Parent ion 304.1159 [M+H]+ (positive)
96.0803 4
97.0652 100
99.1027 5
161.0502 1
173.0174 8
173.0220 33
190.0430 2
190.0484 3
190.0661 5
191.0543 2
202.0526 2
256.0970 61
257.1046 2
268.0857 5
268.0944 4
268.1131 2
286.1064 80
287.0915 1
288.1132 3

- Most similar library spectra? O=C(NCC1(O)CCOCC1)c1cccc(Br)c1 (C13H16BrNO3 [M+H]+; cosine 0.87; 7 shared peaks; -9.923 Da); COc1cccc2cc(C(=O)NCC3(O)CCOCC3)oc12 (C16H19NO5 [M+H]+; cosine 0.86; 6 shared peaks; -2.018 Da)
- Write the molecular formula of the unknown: C14H16F3NO3
- Contained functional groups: amide, alcohol, benzene ring, trifluoromethyl
- What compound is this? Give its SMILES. O=C(NCC1(O)CCOCC1)c1ccc(C(F)(F)F)cc1
- Compound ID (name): N-[(4-hydroxyoxan-4-yl)methyl]-4-(trifluoromethyl)benzamide
- Instrument: Bruker timsTOF Pro 2
- CE: 20 eV
- CCS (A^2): 168.6
